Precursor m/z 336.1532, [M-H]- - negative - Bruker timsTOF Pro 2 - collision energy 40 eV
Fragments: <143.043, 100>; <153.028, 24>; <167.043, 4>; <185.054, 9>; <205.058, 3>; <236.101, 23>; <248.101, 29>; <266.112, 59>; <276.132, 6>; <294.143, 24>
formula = C17H21F2N3O2
name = 1-cyclopropyl-N-(2-acetamido-4,5-difluorophenyl)piperidine-4-carboxamide
smiles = CC(=O)Nc1cc(F)c(F)cc1NC(=O)C1CCN(C2CC2)CC1
